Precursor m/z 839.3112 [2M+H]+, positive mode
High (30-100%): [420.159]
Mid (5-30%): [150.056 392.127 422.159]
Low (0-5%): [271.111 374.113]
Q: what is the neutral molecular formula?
C20H25N3O5S
MS2 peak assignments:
392.127 C18H22N3O5S+, 271.111 C12H19N2O3S+, 150.056 C8H8NO2+
Deduced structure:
CCOc1ncccc1C(=O)Nc1ccc(OC)c(S(=O)(=O)N2CCCCC2)c1
MS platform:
Bruker timsTOF Pro 2
Collision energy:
40 eV
CCS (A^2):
278.2
